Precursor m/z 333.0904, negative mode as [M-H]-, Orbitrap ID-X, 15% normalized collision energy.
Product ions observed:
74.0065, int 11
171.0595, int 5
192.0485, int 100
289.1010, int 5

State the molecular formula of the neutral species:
C16H18N2O4S
Please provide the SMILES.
CC1(C)SC2C(NC(=O)Cc3ccccc3)C(=O)N2C1C(=O)O
What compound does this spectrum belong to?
penicillin g
